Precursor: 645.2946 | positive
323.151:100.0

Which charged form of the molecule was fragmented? [2M+H]+. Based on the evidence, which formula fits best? C18H18N4O2. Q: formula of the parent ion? C36H37N8O4+. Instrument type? Bruker timsTOF Pro 2. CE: 20 eV. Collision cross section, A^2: 252.4.
